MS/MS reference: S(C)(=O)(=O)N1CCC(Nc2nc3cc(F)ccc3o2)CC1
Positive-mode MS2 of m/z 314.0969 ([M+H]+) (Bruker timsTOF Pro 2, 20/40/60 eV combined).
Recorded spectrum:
+++ (above 30% of base peak) | 314.0978 [C13H17FN3O3S+] / 84.0815 [C5H10N+]
++ (5-30%) | 162.0588 [C6H12NO2S+] / 153.0464 [C7H6FN2O+] / 108.0120 [C2H6NO2S+] / 111.0246
+ (below 5%) | 82.0658 [C5H8N+] / 83.0736 [C5H9N+] / 83.0299 / 165.0464 [C8H6FN2O+]
